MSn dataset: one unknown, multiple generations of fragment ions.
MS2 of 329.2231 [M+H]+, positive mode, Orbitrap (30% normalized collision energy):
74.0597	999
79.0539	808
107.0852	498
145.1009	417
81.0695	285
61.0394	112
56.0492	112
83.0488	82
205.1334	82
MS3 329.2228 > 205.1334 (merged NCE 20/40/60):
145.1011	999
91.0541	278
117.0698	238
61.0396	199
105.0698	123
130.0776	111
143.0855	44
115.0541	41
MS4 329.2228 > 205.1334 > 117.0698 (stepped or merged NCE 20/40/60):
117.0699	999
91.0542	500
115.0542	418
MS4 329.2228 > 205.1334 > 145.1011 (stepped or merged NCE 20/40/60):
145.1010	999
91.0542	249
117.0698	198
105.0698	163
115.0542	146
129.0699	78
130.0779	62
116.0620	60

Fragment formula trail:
C20H29N2O2+ -(C8H12O)-> C12H17N2O+ -(C3H8N2O)-> C9H9+
C20H29N2O2+ -(C8H12O)-> C12H17N2O+ -(CH4N2O)-> C11H13+
Anyone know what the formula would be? C20H28N2O2. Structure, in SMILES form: C1CC1C1CC(NC(=O)NC2CC(C)(C)c3ccccc32)CCO1. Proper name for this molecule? 1-(2-cyclopropyloxan-4-yl)-3-(3,3-dimethyl-2,3-dihydro-1H-inden-1-yl)urea.
